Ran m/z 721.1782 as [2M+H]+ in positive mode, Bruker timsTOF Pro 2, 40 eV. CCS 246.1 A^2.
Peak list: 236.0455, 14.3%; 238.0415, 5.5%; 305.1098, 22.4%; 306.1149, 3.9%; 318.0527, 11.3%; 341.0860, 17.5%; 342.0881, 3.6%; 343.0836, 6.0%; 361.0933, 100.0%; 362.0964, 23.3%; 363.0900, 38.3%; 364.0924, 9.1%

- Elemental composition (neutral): C16H16ClF3N2O2
- What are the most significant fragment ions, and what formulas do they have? 305.1098 C16H15F2N2O2+
- Output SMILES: CN1CC(C(=O)NC2(c3cc(C(F)(F)F)ccc3Cl)CC2)CC1=O
